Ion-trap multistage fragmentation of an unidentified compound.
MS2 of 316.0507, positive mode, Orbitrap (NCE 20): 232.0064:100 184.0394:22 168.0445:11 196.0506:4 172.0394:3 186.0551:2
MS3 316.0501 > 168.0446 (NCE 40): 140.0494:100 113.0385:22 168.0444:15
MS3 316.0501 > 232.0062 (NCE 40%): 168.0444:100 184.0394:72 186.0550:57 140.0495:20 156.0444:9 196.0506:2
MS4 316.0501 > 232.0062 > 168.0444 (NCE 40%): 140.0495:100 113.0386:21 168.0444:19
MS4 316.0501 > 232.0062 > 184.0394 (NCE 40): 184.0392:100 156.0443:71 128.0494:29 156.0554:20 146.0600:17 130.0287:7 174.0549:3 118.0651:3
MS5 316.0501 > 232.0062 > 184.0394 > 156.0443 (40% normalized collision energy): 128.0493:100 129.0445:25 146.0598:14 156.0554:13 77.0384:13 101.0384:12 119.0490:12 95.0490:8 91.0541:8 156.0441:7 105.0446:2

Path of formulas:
C13H10N5O3S+ -(C2H4N4O2S)-> C11H6NO+
C13H10N5O3S+ -(C2H4N4)-> C11H6NO3S+ -(O2S)-> C11H6NO+
C13H10N5O3S+ -(C2H4N4)-> C11H6NO3S+ -(OS)-> C11H6NO2+ -(CO)-> C10H6NO+
ADDUCT: [M+H]+
FORMULA: C13H9N5O3S
SMILES: O=C1Nc2ccc(S(=O)(=O)Nc3ncn[nH]3)c3cccc1c23
